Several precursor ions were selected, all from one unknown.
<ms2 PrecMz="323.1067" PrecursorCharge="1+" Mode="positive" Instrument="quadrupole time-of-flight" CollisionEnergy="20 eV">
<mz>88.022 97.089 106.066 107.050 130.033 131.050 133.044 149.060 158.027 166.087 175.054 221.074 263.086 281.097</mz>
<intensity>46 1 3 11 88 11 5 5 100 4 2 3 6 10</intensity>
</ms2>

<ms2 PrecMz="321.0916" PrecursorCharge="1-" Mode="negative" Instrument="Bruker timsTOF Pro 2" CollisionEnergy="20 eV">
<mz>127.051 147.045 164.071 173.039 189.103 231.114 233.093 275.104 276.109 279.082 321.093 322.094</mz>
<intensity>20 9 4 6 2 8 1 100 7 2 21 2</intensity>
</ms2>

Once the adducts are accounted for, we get 322.0994 from 323.1067 as [M+H]+; 322.0989 from 321.0916 as [M-H]-.
State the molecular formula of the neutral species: C15H18N2O4S. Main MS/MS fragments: from the [M-H]- precursor, 275.104 C14H15N2O4-, 231.114 C13H15N2O2-, 173.039 C6H9N2O2S-, 147.045 C9H7O2-, 127.051 C5H7N2O2-. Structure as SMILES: CC(=O)N1CSCC1C(=O)NC(CC(=O)O)c1ccccc1. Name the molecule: 3-[(3-acetyl-1,3-thiazolidin-4-yl)formamido]-3-phenylpropanoic acid.
